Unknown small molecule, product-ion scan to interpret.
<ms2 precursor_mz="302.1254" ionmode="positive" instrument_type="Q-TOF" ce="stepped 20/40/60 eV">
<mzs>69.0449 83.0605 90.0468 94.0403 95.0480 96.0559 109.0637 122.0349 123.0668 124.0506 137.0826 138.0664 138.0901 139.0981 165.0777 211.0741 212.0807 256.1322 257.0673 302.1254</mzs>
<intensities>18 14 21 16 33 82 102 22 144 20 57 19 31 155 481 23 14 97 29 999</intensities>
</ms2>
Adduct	[M+H]+
Neutral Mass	301.1175
Precursor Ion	C14H16N5O3+
Fragments	256.1322 C14H16N4O+, 165.0777 C7H9N4O+, 139.0981 C6H11N4+, 123.0668 C5H7N4+, 96.0559 C4H6N3+
Neutral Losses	NO2 (a nitro radical) to 256.1322
Formula	C14H15N5O3
Rdbe	10
Groups	amide; aniline nitrogen; nitro; benzene ring; pyrimidine
Smiles	CN(C)c1ncncc1NC(=O)Cc1ccc([N+](=O)[O-])cc1
